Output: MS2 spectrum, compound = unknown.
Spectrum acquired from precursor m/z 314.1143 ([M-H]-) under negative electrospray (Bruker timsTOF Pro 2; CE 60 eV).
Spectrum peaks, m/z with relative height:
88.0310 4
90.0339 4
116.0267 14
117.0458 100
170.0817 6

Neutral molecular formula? C16H17N3O4. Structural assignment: O=C(c1n[nH]c2ccccc12)N1CC2COCCC2(C(=O)O)C1.
